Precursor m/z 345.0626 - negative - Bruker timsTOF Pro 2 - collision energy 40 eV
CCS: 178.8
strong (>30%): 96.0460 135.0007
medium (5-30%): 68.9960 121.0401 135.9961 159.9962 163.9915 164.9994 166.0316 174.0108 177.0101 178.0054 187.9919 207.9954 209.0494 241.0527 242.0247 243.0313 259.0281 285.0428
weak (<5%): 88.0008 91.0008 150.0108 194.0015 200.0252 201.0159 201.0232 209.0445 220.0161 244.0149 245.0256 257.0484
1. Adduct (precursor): [M-H]-
2. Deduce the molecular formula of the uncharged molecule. C15H14ClF3N2O2
3. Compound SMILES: Cc1nc(C)c(C(=O)NC(CC(F)(F)F)c2ccc(Cl)cc2)o1
